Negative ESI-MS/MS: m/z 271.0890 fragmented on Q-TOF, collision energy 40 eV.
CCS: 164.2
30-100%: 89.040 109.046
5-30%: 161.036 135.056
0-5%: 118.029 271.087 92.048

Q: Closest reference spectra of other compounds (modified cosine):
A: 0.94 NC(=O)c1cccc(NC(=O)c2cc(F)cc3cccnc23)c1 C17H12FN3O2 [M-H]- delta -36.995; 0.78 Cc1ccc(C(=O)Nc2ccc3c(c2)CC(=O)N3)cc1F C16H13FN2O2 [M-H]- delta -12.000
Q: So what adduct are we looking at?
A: [M-H]-
Q: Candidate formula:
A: C15H13FN2O2
Q: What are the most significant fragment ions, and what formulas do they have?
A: 161.036 C8H5N2O2-, 135.056 C7H7N2O-, 118.029 C7H4NO-, 109.046 C7H6F-, 89.040 C7H5-
Q: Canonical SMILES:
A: Cc1c(F)cccc1C(=O)Nc1cccc(C(N)=O)c1
